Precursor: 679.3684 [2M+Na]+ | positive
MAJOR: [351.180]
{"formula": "C18H24N4O2", "fragments": "351.180 C18H24N4NaO2+", "instrument": "Bruker timsTOF Pro 2", "collision_energy": "40 eV", "ccs": "261.5"}
